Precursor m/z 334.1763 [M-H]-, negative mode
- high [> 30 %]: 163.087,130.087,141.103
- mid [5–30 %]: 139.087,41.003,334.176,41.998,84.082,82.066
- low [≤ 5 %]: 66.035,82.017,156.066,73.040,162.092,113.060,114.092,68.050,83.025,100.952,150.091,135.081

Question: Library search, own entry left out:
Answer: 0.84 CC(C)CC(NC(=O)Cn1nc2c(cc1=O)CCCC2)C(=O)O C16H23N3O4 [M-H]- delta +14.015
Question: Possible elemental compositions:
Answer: C10H22FN9O3 (+1.8 ppm), C17H28ClF2NO (+2.5 ppm), C8H24F3N9S (+2.5 ppm), C17H25N3O4 (-2.8 ppm), C16H28F2NO2P (+3.0 ppm); 13 CHNOPSFCl formulas within 5 ppm
Question: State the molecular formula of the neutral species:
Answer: C17H25N3O4
Question: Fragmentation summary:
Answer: 163.087 C9H11N2O-; 130.087 C6H12NO2-; 84.082 C5H10N-; 41.998 CNO-; 41.003 C2HO-
Question: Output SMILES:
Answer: CC(C)CC(NC(=O)Cn1nc2c(cc1=O)CCCCC2)C(=O)O
Question: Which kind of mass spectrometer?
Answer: Orbitrap ID-X, MSn scans merged into one pseudo-MS2
Question: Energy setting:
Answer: stepped or merged NCE 20/40/45/60
